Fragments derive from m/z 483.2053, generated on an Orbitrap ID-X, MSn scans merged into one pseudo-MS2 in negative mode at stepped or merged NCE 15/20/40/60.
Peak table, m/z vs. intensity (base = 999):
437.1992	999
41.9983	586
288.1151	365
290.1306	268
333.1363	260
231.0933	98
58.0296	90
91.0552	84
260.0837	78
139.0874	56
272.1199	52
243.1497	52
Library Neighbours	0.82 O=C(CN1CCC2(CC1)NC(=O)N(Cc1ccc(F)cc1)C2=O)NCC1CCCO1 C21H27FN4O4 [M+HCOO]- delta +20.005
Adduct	[M+HCOO]-
Formula	C24H27FN4O3
Smiles	O=C(CN1CCC2(CC1)NC(=O)N(Cc1ccc(F)cc1)C2=O)NCCc1ccccc1
